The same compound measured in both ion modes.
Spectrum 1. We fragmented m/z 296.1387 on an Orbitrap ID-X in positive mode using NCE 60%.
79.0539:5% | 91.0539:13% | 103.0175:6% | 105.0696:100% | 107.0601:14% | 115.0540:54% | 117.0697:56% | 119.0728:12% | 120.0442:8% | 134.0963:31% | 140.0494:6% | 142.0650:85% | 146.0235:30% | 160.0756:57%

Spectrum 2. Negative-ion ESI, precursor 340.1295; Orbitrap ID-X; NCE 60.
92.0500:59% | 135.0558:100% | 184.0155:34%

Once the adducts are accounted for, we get 295.1314 from 296.1387 as [M+H]+; 295.1313 from 340.1295 as [M+HCOO]-.
Candidate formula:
C17H17N3O2
Which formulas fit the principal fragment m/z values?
from the [M+H]+ precursor, 160.0756 C10H10NO+, 142.0650 C10H8N+, 117.0697 C9H9+, 115.0540 C9H7+, 105.0696 C8H9+
Annotated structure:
NC(=O)c1ccc(NC(=O)N2CCc3ccccc3C2)cc1
